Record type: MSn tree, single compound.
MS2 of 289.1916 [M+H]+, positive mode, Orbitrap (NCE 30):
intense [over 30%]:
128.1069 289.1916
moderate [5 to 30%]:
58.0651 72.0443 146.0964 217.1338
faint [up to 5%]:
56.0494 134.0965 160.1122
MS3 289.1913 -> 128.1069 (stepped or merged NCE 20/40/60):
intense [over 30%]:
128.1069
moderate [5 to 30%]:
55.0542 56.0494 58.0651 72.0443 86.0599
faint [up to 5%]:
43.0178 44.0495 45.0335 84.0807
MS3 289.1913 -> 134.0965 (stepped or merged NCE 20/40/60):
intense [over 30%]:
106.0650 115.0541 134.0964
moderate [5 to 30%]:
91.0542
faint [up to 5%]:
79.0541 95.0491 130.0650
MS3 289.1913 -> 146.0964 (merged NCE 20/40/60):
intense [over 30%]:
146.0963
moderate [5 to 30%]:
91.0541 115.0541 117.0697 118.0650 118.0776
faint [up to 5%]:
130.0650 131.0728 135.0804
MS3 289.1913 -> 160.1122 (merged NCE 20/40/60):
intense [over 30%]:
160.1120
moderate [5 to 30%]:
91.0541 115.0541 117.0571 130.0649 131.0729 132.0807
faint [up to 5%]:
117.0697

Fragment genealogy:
C17H25N2O2+ -(C10H11NO)-> C7H14NO+
C17H25N2O2+ -(C8H13NO2)-> C9H12N+
C17H25N2O2+ -(C7H13NO2)-> C10H12N+
Question: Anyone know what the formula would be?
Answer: C17H24N2O2
Question: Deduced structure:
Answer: CC1(C)COCCN1CC(=O)Nc1ccc2c(c1)CCC2
